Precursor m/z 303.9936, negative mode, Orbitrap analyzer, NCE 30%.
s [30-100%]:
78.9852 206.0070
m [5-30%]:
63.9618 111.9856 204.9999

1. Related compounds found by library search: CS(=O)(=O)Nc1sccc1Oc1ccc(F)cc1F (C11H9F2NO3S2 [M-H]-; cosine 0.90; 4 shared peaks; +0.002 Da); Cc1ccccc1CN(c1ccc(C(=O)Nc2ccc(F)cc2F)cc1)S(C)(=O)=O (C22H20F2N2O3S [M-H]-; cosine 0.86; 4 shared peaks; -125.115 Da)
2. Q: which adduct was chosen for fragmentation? [M-H]-
3. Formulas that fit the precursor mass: C15H9Cl2NO2 (-0.5 ppm), C11H10ClFNO4P (-3.7 ppm), C12H10Cl2FNO3 (-4.3 ppm); 31 CHNOPSFCl formulas within 5 ppm
4. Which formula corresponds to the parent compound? C15H9Cl2NO2
5. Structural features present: aniline nitrogen; benzene ring; aryl chloride
6. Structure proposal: O=c1cc(Nc2cc(Cl)cc(Cl)c2)c2ccccc2o1
